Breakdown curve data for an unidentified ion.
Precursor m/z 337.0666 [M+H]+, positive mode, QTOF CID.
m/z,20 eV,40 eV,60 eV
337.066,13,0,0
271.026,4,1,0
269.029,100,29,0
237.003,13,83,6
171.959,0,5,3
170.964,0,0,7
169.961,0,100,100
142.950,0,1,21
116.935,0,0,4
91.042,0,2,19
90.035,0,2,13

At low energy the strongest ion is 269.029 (C11H14BrN2O+), but at high energy 169.961 (C6H5BrN+) outgrows it.
1. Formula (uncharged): C14H17BrN4O
2. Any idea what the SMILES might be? COC1CC(c2ncc[nH]2)N(Cc2cncc(Br)c2)C1
